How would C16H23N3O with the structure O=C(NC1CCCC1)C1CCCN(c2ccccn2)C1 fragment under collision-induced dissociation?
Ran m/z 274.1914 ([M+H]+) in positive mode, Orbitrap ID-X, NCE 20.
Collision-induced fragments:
>30%: 189.1020 [C11H13N2O+]	274.1912 [C16H24N3O+] | <5%: 161.1071 [C10H13N2+]	188.1181 [C11H14N3+]
